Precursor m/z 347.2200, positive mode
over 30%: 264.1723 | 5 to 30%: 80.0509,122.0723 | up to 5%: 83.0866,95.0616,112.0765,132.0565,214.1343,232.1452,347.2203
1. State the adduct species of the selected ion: [M+H]+
2. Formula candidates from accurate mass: C17H26N6O2 (+2.9 ppm), C21H30O4 (-4.9 ppm), C22H28F2O (+5.5 ppm), C14H30N6O2S (-6.9 ppm), C18H35O2PS (+9.2 ppm); 28 CHNOPSFCl formulas within 10 ppm
3. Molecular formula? C17H26N6O2
4. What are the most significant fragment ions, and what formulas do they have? 264.1723 C14H22N3O2+; 122.0723 C6H8N3+; 80.0509 C5H6N+
5. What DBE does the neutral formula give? 8
6. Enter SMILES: n1oc(C2CCCCC2)nc1CN1CC(OC)CC1c1nncn1C
7. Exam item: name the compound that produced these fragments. 5-cyclohexyl-3-{[(2S,4R)-4-methoxy-2-(4-methyl-4H-1,2,4-triazol-3-yl)pyrrolidin-1-yl]methyl}-1,2,4-oxadiazole
8. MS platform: Bruker timsTOF Pro 2
9. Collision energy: stepped 20/40/60 eV
